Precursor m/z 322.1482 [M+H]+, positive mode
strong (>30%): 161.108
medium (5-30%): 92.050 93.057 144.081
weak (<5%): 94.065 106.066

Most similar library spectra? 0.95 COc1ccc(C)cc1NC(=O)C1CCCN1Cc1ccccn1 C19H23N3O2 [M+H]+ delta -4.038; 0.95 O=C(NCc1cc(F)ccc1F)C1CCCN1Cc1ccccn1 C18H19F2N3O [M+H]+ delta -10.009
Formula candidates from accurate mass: C15H17F2N5O (+2.5 ppm), C11H22F3NO6 (+3.1 ppm), C10H23F3N3O3P (-6.2 ppm), C8H22F2N5O4P (+9.9 ppm); 30 CHNOPSFCl formulas within 10 ppm
What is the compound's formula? C15H17F2N5O
Identify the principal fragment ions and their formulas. 161.108 C10H13N2+; 144.081 C10H10N+; 94.065 C6H8N+
Best-matching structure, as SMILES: O=C(Nc1cnn(C(F)F)c1)C1CCCN1Cc1ccccn1
Which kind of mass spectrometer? Bruker timsTOF Pro 2
Energy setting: 40 eV
CCS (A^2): 177.0
